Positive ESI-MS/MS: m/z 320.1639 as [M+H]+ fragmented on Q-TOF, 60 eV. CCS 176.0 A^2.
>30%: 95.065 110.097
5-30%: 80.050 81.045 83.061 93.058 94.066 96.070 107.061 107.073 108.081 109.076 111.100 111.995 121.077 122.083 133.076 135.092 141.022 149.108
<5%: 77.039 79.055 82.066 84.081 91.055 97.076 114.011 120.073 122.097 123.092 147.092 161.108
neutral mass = 319.1564
candidate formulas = C16H22ClN5 (+0.8 ppm), C13H23ClFN5O (-2.8 ppm), C9H18F5N7 (+7.0 ppm), C13H26ClN5S (-9.8 ppm), C8H23ClFN7O3 (+9.8 ppm); 32 CHNOPSFCl formulas within 10 ppm
formula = C16H22ClN5
fragments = 141.022 C6H6ClN2+; 111.995 C5H3ClN+; 110.097 C7H12N+; 94.066 C6H8N+; 83.061 C4H7N2+
smiles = CN1CCCC(CNc2ccc(Cl)cn2)C1c1cncn1C
